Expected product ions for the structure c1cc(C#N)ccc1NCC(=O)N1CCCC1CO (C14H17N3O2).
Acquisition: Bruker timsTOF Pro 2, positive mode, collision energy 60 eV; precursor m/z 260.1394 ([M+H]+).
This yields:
# MAJOR, over 30%
102.035 [C7H4N+]	104.050 [C7H6N+]	131.061 [C8H7N2+]
# MODERATE, 5 to 30%
75.024 [C6H3+]	77.039 [C6H5+]	84.081 [C5H10N+]	102.092 [C5H12NO+]	130.041
# MINOR, up to 5%
74.017 [C6H2+]	129.045 [C8H5N2+]
